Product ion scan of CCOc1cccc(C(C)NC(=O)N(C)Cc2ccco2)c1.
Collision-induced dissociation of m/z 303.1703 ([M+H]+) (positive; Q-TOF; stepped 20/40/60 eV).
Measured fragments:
121.0653(100%) C8H9O+; 149.0966(79%) C10H13O+
77.0388(51%) C6H5+; 103.0547(45%) C8H7+
91.0546(33%) C7H7+; 93.0702(28%) C7H9+
81.0338(26%) C5H5O+; 87.0555(25%) C3H7N2O+
303.1709(13%) C17H23N2O3+; 155.0819(8%) C7H11N2O2+
112.0759(4%) C6H10NO+; 105.0702(4%) C8H9+
120.0570(2%) C8H8O+; 79.0546(2%) C6H7+
CCS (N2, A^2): 172.6
